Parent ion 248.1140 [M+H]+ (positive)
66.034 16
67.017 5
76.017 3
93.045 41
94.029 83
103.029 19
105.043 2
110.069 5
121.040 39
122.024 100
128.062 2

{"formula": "C11H13N5O2", "groups": "amide, pyridine", "smiles": "O=C(NCCCn1cncn1)c1cccnc1O", "instrument": "Bruker timsTOF Pro 2", "collision_energy": "60 eV", "ccs": "154.8"}
